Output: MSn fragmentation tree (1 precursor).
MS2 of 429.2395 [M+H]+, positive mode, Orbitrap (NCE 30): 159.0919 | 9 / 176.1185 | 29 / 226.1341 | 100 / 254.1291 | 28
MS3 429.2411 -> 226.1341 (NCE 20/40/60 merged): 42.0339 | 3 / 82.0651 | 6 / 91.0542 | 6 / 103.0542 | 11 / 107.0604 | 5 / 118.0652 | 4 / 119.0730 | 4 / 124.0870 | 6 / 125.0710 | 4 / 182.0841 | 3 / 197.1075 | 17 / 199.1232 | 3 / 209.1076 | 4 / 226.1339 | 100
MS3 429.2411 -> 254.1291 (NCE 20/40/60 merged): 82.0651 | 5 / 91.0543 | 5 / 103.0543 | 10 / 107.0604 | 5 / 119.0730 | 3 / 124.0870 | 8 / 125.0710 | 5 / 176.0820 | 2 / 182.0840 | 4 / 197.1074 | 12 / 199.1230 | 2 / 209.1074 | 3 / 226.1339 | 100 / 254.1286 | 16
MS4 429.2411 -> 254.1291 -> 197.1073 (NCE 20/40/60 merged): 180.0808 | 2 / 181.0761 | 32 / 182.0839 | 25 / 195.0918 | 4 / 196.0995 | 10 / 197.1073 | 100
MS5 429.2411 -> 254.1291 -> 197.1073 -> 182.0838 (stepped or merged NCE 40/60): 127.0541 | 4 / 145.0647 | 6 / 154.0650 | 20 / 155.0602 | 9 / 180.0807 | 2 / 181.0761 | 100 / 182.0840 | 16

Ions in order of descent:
C25H29N6O+ -(C11H13N3O)-> C14H16N3+
C25H29N6O+ -(C10H13N3)-> C15H16N3O+ -(C2H3NO)-> C13H13N2+ -(CH3)-> C12H10N2+
1. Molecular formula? C25H28N6O
2. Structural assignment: Cc1cc(C)nc(NC(Cc2ccccc2)C(=O)NCCc2nc3ccccc3n2C)n1
